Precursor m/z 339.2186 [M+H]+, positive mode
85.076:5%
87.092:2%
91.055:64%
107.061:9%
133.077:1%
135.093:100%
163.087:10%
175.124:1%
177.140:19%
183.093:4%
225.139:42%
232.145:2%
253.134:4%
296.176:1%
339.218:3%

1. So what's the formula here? C20H26N4O
2. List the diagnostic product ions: 91.055 = benzyl/tropylium
3. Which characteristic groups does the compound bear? amide, tertiary amine, benzene ring, piperazine, pyrazole
4. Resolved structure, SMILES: O=C(Cc1cnn2c1CCCC2)N1CCN(Cc2ccccc2)CC1
5. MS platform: Bruker timsTOF Pro 2
6. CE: 40 eV
7. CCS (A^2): 182.1
